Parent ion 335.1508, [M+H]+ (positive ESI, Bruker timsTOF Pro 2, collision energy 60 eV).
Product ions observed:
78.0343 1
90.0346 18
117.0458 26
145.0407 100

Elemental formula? C19H18N4O2
Molecular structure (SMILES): CN(C(=O)c1cnn2ccccc12)C1CCN(c2ccccc2)C1=O
